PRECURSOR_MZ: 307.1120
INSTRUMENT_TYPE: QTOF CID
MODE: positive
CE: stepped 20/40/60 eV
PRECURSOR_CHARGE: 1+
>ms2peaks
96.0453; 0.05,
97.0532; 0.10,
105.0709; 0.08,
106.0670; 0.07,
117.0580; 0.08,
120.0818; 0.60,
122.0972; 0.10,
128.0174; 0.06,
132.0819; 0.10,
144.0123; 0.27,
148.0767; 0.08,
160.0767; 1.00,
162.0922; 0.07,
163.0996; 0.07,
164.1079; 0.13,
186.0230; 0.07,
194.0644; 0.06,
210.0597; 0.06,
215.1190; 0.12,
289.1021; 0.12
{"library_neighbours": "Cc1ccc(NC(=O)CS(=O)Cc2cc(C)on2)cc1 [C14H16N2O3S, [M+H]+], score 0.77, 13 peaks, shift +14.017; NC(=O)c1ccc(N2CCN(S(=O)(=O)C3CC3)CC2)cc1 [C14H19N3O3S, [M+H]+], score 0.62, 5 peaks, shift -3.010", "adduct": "[M+H]+", "candidate_formulas": "C7H20ClFN6O2S (+2.0 ppm), C13H23O4PS (-2.4 ppm), C15H18N2O3S (+3.0 ppm), C12H22ClF3OS (+5.0 ppm), C8H21ClFN4O3P (+7.6 ppm); 53 CHNOPSFCl formulas within 10 ppm", "formula": "C15H18N2O3S", "fragments": "160.0767 C10H10NO+; 144.0123 C5H6NO2S+; 120.0818 C8H10N+", "smiles": "Cc1cc(CS(=O)CC(=O)Nc2c(C)cccc2C)no1"}
